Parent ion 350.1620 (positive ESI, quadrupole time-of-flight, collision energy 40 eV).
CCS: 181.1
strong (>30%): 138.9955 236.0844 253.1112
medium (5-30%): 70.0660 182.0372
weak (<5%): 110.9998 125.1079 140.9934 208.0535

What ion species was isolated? [M+H]+. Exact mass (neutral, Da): 349.1557. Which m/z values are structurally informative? 70.0660 = pyrrolinium (proline/pyrrolidine immonium). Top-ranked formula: C18H24ClN3O2. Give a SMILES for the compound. O=C(NCC1CCCN(C(=O)c2cccc(Cl)c2)C1)C1CCCN1.
